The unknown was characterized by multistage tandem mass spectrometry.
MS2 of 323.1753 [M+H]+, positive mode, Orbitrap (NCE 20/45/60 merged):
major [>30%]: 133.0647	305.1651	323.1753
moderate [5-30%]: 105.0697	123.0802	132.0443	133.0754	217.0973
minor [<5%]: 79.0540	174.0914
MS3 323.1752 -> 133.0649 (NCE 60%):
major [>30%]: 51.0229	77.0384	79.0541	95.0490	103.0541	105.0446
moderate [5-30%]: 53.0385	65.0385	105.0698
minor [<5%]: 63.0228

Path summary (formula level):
C20H23N2O2+ -(C11H14N2O)-> C9H9O+
{"formula": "C20H22N2O2", "name": "3,5-dimethyl-N-[3-(2-oxopiperidin-1-yl)phenyl]benzamide", "smiles": "Cc1cc(C)cc(C(=O)Nc2cccc(N3CCCCC3=O)c2)c1"}
